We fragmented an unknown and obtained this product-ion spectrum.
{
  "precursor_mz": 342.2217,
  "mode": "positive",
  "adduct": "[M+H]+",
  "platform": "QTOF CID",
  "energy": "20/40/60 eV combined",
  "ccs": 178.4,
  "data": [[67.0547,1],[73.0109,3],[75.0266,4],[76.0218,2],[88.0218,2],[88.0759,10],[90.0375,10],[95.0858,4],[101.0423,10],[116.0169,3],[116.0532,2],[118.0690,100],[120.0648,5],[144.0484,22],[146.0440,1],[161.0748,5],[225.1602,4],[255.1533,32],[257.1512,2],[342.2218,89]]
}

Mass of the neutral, [M+H]+ basis: 342.2217 - 1.0073 = 341.2144 Da
Searched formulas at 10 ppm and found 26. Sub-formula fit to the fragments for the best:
C14H32FN3O3S -1.2 ppm, 67%
C17H31N3O2S +2.1 ppm, 96%
C12H32ClN7S +4.6 ppm, 77%
C10H28FN9OS +6.6 ppm, 95%
C22H31NS -9.7 ppm, 63%
C17H31N3O2S is favoured by the fragmentation data (+2.1 ppm; RDBE 4).
Fragment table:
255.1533 C13H23N2OS+, loss of morpholine (C4H9NO)
225.1602 C12H21N2O2+, loss of C5H11NS
161.0748 C6H13N2OS+, loss of C11H19NO
144.0484 C6H10NOS+, loss of C11H22N2O
118.0690 C5H12NS+, loss of C12H20N2O2
101.0423 C5H9S+, loss of C12H23N3O2
90.0375 C3H8NS+, loss of C14H24N2O2
88.0759 C4H10NO+, loss of C13H22N2OS
75.0266 C3H7S+, loss of C14H25N3O2
The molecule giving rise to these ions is C1CCC(CNC(=O)N2CCCSCC2)(N2CCOCC2)CC1 (C17H31N3O2S).
